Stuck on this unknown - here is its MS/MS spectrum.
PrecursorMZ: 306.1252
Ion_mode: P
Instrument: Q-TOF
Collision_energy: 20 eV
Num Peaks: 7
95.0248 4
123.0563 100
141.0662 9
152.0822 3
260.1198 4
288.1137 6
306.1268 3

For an [M+H]+ ion, the uncharged species has mass 306.1252 - 1.0073 = 305.1179 Da.
Accurate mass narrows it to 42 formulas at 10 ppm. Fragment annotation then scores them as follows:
C16H20NO3P -0.5 ppm, 100%
C15H16FN3O3 +1.2 ppm, 100%
C12H17F2N3O4 -2.6 ppm, 100%
C18H15N3O2 +4.9 ppm, 100%
C15H19N3O2S -6.1 ppm, 100%
Spectrum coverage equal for C15H16FN3O3 and C18H15N3O2. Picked C15H16FN3O3, +1.2 ppm, RDBE 9.
Peak-by-peak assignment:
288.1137 C15H15FN3O2+, loss of water (H2O)
260.1198 C14H15FN3O+, loss of formic acid (or H2O + CO) (CH2O2)
Cleaved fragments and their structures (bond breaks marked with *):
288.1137 *C(=O)C(CNC(=O)c1cnn(CC)c1)c1ccc(F)cc1
260.1198 *C(CNC(=O)c1cnn(CC)c1)c1ccc(F)cc1
What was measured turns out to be CCn1cc(C(=O)NCC(C(=O)O)c2ccc(F)cc2)cn1, i.e. C15H16FN3O3.
